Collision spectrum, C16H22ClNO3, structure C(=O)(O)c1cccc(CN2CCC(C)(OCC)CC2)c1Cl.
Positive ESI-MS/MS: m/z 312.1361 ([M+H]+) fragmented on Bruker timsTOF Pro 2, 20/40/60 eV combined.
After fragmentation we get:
77.039 9 C6H5+
105.034 18 C7H5O+
133.029 27 C8H5O2+
169.005 62 C8H6ClO2+
312.137 100 C16H23ClNO3+
